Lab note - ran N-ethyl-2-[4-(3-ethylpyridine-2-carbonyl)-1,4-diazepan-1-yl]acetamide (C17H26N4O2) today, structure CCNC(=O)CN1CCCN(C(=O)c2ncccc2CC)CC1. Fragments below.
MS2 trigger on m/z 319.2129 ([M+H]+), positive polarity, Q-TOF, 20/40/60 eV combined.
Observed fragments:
TALL [30-100%]	319.213 246.160 203.118 106.065
MEDIUM [5-30%]	191.118 177.103 173.108 163.087 134.060 133.076 113.108 78.034 77.038
SHORT [0-5%]	143.118 112.100 79.054
